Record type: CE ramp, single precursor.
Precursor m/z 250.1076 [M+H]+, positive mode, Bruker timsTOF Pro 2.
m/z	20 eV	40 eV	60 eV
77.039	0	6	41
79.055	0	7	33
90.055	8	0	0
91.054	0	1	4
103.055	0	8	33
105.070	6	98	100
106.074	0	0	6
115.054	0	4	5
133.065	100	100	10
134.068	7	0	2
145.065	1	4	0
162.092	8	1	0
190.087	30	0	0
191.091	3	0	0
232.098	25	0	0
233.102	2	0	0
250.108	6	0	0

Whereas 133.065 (C9H9O+) is the most intense fragment under gentle conditions, 105.070 (C8H9+) prevails under harsh ones.
fragments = 232.098 C13H14NO3+, 190.087 C11H12NO2+, 133.065 C9H9O+, 105.070 C8H9+, 103.055 C8H7+, 79.055 C6H7+, 77.039 C6H5+
formula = C13H15NO4
smiles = O=C(O)CCNC(=O)C1CCOc2ccccc21
name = 3-[(3,4-dihydro-2H-1-benzopyran-4-yl)formamido]propanoic acid
